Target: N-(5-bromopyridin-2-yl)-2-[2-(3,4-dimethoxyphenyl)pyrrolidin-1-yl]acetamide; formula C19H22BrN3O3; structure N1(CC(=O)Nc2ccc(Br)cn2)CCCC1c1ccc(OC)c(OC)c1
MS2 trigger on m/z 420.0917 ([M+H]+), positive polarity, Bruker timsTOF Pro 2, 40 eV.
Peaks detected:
(121.065,10%) [C8H9O+]  (151.076,78%) [C9H11O2+]  (160.088,66%) [C9H10N3+]
(172.971,25%) [C5H6BrN2+]  (176.084,15%)  (184.971,14%) [C6H6BrN2+]
(191.107,100%) [C12H15O2+]  (212.966,82%) [C7H6BrN2O+]
Collision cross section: 193.0
